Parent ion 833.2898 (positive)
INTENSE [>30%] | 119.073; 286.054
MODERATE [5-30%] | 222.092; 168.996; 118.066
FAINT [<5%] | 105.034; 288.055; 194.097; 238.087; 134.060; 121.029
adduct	[2M+H]+
formula	C21H24N2O5S
smiles	CC(C)CNC(=O)COC(=O)c1cccc(S(=O)(=O)N2CCc3ccccc32)c1
instrument	Bruker timsTOF Pro 2
collision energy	60 eV
ccs	277.2
